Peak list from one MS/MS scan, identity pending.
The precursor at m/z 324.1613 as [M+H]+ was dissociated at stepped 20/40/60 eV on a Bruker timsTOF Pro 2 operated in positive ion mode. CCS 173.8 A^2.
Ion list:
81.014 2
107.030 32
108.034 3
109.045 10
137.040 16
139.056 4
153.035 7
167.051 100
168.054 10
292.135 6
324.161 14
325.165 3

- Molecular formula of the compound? C17H22FNO4
- Present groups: carboxylic acid; amide; methoxy; benzene ring; piperidine; aryl fluoride
- Structure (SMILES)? c1(C(=O)N2CCCC(CCC(=O)O)C2)ccc(F)c(COC)c1
